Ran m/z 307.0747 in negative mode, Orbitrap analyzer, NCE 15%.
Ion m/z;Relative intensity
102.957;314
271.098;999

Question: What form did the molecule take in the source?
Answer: [M+Cl]-
Question: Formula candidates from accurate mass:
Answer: C9H16N6O2S (-0.9 ppm), C16H16O4 (+1.6 ppm), C14H18F2OS (+2.4 ppm), C13H17FO5 (-2.6 ppm), C9H13F5N4 (-2.7 ppm); 14 CHNOPSFCl formulas within 5 ppm
Question: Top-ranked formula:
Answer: C16H16O4
Question: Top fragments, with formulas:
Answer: 271.098 C16H15O4-
Question: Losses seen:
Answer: ClH (hydrogen chloride) to 271.098
Question: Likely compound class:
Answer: Phenylpropanoids and polyketides / Linear 1,3-diarylpropanoids
Question: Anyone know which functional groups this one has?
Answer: ketone, phenol, methoxy, benzene ring
Question: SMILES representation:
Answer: COc1cc(O)ccc1CCC(=O)c1ccc(O)cc1
Question: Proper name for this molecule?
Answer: Loureirin C
Question: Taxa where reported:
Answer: Dracaena draco, Dracaena cochinchinensis and 2 more
